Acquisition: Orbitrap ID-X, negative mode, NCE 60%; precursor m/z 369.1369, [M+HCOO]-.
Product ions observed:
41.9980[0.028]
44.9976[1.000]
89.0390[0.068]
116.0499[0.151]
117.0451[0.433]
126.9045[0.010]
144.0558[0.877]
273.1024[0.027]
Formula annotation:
C18H17FN4O
Annotate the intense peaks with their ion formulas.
89.0390 C7H5-
Notable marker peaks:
41.9980 = cyanate
Proposed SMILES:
c1(F)c(C)cccc1C(=O)NCCn1cc(-c2ccccc2)nn1
